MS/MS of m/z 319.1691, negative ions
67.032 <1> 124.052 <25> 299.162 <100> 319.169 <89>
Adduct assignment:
[M-H]-
Which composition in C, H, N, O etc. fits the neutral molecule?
C15H21FN6O
Annotate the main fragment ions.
299.162 C15H19N6O-; 124.052 C5H6N3O-
Neutral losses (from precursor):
FH (hydrogen fluoride) to 299.162
Index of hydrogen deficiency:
8
Elucidated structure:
CN(CC1CC(F)CN1Cc1nccn1C)C(=O)c1cc[nH]n1
MS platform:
Bruker timsTOF Pro 2
CE:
20 eV
CCS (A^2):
173.7
